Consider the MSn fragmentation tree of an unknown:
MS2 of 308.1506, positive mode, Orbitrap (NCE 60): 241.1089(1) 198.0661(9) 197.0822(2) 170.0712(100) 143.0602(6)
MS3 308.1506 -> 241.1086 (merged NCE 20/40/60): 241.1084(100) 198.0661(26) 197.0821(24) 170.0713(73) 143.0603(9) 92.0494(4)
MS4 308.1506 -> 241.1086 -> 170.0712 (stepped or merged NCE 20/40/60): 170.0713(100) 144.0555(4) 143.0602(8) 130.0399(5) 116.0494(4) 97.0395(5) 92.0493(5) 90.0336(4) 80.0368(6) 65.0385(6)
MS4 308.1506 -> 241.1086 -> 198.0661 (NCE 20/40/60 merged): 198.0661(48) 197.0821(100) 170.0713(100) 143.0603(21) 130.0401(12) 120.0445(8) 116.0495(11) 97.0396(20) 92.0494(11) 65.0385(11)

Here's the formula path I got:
C17H18N5O+ -(C4H5N)-> C13H13N4O+ -(C3H5NO)-> C10H8N3+
C17H18N5O+ -(C4H5N)-> C13H13N4O+ -(C2H5N)-> C11H8N3O+
ADDUCT: [M+H]+
FORMULA: C17H17N5O
SMILES: n1cccnc1Nc1cccc(C(=O)NCCn2cccc2)c1
